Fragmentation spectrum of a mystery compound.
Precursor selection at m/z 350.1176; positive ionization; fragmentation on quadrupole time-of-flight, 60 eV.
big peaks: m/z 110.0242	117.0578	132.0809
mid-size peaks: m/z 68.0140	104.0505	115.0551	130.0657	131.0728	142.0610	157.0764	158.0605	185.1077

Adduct [M+H]+ -> M = 350.1176 - 1.0073 = 349.1103 Da
Of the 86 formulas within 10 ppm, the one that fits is C16H19N3O4S (+2.0 ppm, RDBE 9).
Observed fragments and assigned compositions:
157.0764 C10H9N2+, loss of C6H11NO4S
132.0809 C9H10N+, loss of C7H10N2O4S
130.0657 C9H8N+, loss of C7H12N2O4S
110.0242 C5H4NO2+, loss of C11H16N2O2S
68.0140 C3H2NO+, loss of C13H18N2O3S
Fragments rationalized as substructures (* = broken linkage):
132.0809 *c1ccc2c(c1)N(*)CCC2
130.0657 *c1ccc2c(c1)N(*)CCC2
110.0242 *C(=O)c1ncoc1C
68.0140 *c1ncoc1*
Best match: N,N-dimethyl-1-(5-methyl-1,3-oxazole-4-carbonyl)-1,2,3,4-tetrahydroquinoline-7-sulfonamide (C16H19N3O4S), SMILES O=S(=O)(c1ccc2c(c1)N(C(=O)c1ncoc1C)CCC2)N(C)C
